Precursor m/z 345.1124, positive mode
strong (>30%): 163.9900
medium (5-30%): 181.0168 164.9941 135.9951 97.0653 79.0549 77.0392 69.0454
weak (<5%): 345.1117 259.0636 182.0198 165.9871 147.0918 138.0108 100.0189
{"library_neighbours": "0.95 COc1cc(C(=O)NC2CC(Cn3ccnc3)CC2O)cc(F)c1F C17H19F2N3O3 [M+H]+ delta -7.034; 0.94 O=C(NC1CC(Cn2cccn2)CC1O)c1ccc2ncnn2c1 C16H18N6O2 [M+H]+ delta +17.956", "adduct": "[M+H]+", "candidate_formulas": "C17H17ClN4O2 (+3.3 ppm), C17H16F4O3 (+4.6 ppm), C14H20F4O3S (-5.2 ppm), C10H13F5N6O2 (+9.0 ppm); 91 CHNOPSFCl formulas within 10 ppm", "formula": "C17H17ClN4O2", "fragments": "163.9900 C8H3ClNO+, 97.0653 C6H9O+, 69.0454 C3H5N2+", "smiles": "Clc1cc(C(=O)NC2CC(Cn3ccnc3)CC2O)ccc1C#N", "instrument": "Bruker timsTOF Pro 2", "collision_energy": "40 eV", "ccs": "191.7"}
